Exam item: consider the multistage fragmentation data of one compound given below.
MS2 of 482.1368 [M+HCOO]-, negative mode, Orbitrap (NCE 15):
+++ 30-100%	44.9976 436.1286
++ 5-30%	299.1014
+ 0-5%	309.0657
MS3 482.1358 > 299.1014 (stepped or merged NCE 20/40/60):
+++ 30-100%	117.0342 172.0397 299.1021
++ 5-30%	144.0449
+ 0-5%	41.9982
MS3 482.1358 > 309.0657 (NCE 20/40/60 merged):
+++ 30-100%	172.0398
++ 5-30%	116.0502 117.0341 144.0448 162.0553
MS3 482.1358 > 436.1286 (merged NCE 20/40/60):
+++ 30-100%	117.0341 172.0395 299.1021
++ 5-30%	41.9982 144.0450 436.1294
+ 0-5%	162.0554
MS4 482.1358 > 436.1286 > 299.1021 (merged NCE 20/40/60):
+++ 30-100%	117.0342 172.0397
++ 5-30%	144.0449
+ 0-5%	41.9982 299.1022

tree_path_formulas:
C24H21FN3O7- -(CH2O2)-> C23H19FN3O5-
- Write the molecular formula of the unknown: C23H20FN3O5
- Give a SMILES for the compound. c12ccccc1oc1c(=O)n(-c3ccc(F)cc3)c(=O)n(CC(=O)NCC3CCCO3)c12
